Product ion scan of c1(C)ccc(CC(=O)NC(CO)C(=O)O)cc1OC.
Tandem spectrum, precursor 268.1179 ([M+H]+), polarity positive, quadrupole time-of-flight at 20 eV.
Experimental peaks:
88.040 106
106.050 546
135.081 999
149.096 37
177.092 25
250.108 30
